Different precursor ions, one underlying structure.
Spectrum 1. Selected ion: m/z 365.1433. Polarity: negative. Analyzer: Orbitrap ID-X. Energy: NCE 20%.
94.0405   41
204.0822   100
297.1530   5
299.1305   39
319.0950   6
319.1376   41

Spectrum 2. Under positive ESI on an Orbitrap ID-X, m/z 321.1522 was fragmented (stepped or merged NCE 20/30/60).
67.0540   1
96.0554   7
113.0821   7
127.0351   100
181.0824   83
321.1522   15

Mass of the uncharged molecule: 320.1451 from 365.1433 as [M+HCOO]-; 320.1449 from 321.1522 as [M+H]+.
{"formula": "C16H18F2N4O", "fragments": "from the [M+H]+ precursor, 181.0824 C11H11F2+; 127.0351 C7H5F2+; 113.0821 C4H9N4+; 96.0554 C4H6N3+", "smiles": "CC(NC(=O)C1(c2ccc(F)cc2F)CCCC1)c1ncn[nH]1"}
